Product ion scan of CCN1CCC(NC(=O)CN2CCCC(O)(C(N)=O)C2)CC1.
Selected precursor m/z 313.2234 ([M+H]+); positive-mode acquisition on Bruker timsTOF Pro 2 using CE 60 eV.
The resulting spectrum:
m/z | I(rel) | Annotation
:--- | :--- | :---
112.0761 | 100 | C6H10NO+
139.0867 | 53 | C7H11N2O+
82.0648 | 35 | C5H8N+
110.0604 | 19 | C6H8NO+
157.0972 | 14 | C7H13N2O2+
84.0807 | 14 | C5H10N+
112.1125 | 9 | C7H14N+
100.0770 | 5 | C5H10NO+
Ion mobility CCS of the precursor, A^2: 173.8
